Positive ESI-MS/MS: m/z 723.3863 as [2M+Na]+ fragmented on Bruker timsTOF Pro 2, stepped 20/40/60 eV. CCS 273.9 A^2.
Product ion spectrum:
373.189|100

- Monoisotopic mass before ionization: 350.1994
- Top-ranked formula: C22H26N2O2
- Identify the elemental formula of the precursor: C44H52N4NaO4+
- Connectivity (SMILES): Cc1cccc(CC2CN(C(=O)NC(C)C3COc4ccccc43)C2)c1
